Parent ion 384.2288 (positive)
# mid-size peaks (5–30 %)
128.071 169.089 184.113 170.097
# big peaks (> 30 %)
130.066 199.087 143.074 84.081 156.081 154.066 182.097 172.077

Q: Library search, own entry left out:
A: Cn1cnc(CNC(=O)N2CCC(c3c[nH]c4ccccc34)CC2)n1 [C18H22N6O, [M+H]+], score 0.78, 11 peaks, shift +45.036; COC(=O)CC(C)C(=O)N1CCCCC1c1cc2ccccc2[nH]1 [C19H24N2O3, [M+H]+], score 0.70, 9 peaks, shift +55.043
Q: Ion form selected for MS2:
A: [M+H]+
Q: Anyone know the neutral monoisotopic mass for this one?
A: 383.2209
Q: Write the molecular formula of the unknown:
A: C22H29N3O3
Q: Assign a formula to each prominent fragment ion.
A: 199.087 C12H11N2O+, 156.081 C11H10N+, 143.074 C10H9N+, 130.066 C9H8N+, 84.081 C5H10N+
Q: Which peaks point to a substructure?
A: 130.066 = indolylmethyl (quinolinium); 84.081 = tetrahydropyridinium (piperidine type)
Q: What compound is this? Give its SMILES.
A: CCOC(=O)N1CCCC(C(=O)N2CCC(c3c[nH]c4ccccc34)CC2)C1
Q: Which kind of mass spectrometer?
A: Bruker timsTOF Pro 2
Q: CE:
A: 60 eV
Q: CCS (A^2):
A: 199.6
